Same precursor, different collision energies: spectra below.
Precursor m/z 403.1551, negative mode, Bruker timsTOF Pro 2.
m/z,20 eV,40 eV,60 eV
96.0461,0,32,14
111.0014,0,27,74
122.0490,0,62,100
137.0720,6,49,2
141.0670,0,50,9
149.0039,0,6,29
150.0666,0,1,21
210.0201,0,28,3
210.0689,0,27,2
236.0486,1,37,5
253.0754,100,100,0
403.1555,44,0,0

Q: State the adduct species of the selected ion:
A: [M-H]-
Q: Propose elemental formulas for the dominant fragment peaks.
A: 253.0754 C12H14ClN2O2-, 236.0486 C12H11ClNO2-, 210.0689 C11H13ClNO-, 150.0666 C7H8N3O-, 149.0039 C8H4ClN-, 141.0670 C6H9N2O2-, 137.0720 C7H9N2O-, 111.0014 C6H4Cl-
Q: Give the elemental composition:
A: C20H25ClN4O3
Q: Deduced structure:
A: Cc1noc(C2CCCN(C(=O)C(NC(=O)c3ccc(Cl)cc3)C(C)C)C2)n1
